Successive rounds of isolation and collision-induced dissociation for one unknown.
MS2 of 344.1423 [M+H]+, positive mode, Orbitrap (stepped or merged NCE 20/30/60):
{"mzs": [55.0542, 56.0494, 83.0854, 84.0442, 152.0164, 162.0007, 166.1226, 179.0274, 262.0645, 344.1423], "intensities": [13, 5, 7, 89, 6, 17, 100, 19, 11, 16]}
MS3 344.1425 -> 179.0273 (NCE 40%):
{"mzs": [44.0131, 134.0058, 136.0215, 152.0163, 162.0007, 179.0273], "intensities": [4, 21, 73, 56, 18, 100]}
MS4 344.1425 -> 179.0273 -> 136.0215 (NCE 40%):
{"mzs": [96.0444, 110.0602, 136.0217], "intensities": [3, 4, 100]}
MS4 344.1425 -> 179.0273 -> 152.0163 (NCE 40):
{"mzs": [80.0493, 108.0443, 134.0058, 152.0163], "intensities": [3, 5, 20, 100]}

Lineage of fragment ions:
C18H22N3O2S+ -(C10H15NO)-> C8H7N2OS+ -(CHNO)-> C7H6NS+
C18H22N3O2S+ -(C10H15NO)-> C8H7N2OS+ -(CHN)-> C7H6NOS+
Which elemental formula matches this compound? C18H21N3O2S. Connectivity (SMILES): O=C(NC1CC(=O)N(C2CCCCC2)C1)c1cnc2ccsc2c1.
